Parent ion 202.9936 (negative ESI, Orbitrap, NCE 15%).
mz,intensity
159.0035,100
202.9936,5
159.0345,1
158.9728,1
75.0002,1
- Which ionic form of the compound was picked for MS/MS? [M-H]-
- Uncharged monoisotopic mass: 204.0010
- Top-ranked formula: C7H9O3PS
- What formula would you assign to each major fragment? 159.0035 C6H8OPS-
- What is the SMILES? CP(C)(=O)c1csc(C(=O)O)c1
